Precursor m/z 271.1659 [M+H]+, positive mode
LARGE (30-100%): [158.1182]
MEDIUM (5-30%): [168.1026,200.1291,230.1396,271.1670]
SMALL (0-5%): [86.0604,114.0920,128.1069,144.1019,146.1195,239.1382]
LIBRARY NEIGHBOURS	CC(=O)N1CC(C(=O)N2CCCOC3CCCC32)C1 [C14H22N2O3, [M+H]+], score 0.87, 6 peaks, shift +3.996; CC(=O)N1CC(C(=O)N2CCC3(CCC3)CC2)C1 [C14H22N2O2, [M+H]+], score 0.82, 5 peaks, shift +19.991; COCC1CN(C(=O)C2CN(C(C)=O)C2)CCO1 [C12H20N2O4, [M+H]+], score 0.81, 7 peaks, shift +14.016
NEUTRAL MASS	270.1580
CANDIDATE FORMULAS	C10H23FN2O5 (-1.8 ppm), C13H22N2O4 (+2.5 ppm), C16H21F3 (-3.4 ppm); 13 CHNOPSFCl formulas within 10 ppm
FORMULA	C13H22N2O4
PRECURSOR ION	C13H23N2O4+
FRAGMENTS	200.1291 C10H18NO3+, 168.1026 C9H14NO2+, 158.1182 C8H16NO2+, 114.0920 C6H12NO+
SMILES	COCC1CC(OC)CN1C(=O)C1CN(C(C)=O)C1
INSTRUMENT	Bruker timsTOF Pro 2
COLLISION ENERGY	20 eV
CCS	162.6
